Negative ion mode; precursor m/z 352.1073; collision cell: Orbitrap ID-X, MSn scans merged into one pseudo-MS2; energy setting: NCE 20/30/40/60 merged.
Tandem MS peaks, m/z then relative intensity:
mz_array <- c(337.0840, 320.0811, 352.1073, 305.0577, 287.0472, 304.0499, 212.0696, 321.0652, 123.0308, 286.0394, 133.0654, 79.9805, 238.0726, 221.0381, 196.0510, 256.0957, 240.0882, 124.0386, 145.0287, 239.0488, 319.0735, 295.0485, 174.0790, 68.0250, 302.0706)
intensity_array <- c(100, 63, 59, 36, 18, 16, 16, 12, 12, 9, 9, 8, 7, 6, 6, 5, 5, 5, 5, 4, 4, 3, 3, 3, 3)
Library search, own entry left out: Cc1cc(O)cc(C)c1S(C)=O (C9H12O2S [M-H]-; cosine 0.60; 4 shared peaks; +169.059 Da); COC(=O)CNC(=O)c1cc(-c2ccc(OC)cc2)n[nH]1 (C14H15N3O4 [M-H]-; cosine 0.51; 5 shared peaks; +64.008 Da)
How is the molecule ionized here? [M-H]-
Which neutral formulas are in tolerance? C10H12F5N9 (+2.8 ppm), C14H16FN5O5 (+2.9 ppm), C14H19N5O4S (-3.4 ppm); 40 CHNOPSFCl formulas within 5 ppm
MolecularFormula: C14H19N5O4S
Name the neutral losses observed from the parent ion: CH3 (a methyl radical) to 337.0840; CH4O (methanol) to 320.0811
Present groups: methoxy, sulfonamide, benzene ring, pyrimidine
Name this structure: Gefapixant
Elucidated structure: COc1cc(C(C)C)c(Oc2cnc(N)nc2N)cc1S(N)(=O)=O
